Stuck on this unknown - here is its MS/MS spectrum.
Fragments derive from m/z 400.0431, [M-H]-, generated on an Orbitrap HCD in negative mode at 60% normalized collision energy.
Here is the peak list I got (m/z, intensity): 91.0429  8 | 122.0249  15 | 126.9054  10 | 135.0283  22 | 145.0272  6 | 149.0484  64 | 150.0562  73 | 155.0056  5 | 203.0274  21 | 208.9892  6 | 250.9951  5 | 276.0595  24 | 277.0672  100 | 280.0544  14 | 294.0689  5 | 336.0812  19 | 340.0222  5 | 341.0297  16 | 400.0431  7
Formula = C20H16ClNO4S
Smiles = COC(=O)c1ccc(NS(=O)(=O)c2ccc(-c3ccc(Cl)cc3)cc2)cc1
